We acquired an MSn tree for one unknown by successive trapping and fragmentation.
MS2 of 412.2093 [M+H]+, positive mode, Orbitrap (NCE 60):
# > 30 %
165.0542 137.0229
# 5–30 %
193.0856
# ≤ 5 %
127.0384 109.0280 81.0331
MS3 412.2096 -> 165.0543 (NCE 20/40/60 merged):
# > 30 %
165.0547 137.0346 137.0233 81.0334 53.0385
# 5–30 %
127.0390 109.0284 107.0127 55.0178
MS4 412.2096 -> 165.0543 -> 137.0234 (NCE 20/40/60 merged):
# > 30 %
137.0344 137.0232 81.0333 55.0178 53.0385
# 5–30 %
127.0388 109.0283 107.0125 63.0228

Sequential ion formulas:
C20H26N7O3+ -(C11H17N7)-> C9H9O3+ -(C2H4)-> C7H5O3+
FORMULA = C20H25N7O3
SMILES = CCOc1ccc(C(=O)N2CCN(c3ncnc4c3nnn4C)CC2)cc1OCC
